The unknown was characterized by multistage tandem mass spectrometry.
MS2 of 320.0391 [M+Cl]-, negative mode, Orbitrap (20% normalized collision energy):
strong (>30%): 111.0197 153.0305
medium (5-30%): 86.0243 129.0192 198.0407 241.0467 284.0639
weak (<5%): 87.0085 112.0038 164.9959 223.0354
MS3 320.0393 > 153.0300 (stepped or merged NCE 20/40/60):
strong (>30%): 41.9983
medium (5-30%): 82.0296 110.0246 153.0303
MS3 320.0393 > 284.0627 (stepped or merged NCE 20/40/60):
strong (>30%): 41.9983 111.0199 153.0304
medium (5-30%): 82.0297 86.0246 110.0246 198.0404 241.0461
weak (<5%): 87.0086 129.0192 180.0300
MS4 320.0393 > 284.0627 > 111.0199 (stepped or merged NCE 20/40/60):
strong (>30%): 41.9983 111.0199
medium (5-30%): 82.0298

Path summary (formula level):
C9H11ClN5O6- -(C3H6ClN3O3)-> C6H5N2O3-
C9H11ClN5O6- -(ClH)-> C9H10N5O6- -(C5H7N3O4)-> C4H3N2O2-
{"formula": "C9H11N5O6", "smiles": "[N-]=[N+]=NC1(CO)OC(n2ccc(=O)[nH]c2=O)C(O)C1O"}
